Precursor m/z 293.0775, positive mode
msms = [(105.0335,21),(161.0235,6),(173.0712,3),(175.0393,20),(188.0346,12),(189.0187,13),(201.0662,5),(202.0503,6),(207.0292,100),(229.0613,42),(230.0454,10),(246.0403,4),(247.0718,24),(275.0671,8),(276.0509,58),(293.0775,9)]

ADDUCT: [M+H]+
FORMULA: C13H12N2O6
SMILES: NC(CNC(=O)c1cc2ccc(O)cc2oc1=O)C(=O)O
NAME: HADA
INSTRUMENT: Orbitrap ID-X
COLLISION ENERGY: NCE 20/30/60 merged
